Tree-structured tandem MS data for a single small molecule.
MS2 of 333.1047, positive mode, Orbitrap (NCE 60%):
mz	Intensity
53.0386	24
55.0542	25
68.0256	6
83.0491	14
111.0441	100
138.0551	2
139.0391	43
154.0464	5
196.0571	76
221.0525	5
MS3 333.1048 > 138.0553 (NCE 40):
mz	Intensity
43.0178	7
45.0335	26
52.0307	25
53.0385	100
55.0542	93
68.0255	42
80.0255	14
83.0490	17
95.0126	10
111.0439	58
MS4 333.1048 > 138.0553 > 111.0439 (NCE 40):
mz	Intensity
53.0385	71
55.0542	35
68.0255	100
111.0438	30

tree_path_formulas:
C17H15F2N2O3+ -(C10H7F2NO)-> C7H8NO2+ -(CHN)-> C6H7O2+
What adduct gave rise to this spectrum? [M+H]+
Candidate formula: C17H14F2N2O3
Structure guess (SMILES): COCc1ccc(C(=O)Nc2cc(C)nc3c(F)cc(F)cc23)o1
